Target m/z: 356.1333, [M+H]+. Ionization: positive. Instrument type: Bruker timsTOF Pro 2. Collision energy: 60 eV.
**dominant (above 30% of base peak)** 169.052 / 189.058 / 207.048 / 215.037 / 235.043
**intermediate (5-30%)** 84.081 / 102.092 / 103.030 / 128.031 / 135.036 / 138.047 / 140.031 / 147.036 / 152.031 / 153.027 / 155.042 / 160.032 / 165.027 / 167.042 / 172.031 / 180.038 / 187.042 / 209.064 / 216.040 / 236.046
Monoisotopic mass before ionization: 355.1256. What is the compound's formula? C15H16F3N5O2. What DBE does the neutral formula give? 9. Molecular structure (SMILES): O=C(Nc1ccn(-c2ncccc2C(F)(F)F)n1)N1CCCC1CO.
